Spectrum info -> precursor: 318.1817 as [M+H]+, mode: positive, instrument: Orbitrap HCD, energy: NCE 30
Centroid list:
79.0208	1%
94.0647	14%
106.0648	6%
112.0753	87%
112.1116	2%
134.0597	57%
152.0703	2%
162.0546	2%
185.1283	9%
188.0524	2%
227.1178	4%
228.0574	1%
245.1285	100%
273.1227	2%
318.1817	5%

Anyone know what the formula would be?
C17H23N3O3
Translate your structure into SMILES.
CN(C)C(=O)C1CC2OCCC2N1C(=O)CCc1cccnc1
Annotated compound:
(3aS,6aS)-N,N-dimethyl-4-[3-(pyridin-3-yl)propanoyl]-hexahydro-2H-furo[3,2-b]pyrrole-5-carboxamide
